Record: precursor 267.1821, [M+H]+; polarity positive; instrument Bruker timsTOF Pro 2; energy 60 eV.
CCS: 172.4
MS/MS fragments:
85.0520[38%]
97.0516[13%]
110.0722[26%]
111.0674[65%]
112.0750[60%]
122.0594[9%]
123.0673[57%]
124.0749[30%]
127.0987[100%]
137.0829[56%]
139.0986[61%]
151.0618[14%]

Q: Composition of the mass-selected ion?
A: C13H23N4O2+
Q: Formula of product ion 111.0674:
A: C4H7N4+
Q: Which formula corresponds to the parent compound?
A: C13H22N4O2
Q: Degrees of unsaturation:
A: 5
Q: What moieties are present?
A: amide
Q: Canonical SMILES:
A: CC(C)c1nnc(NC(=O)COC2CCCCC2)[nH]1
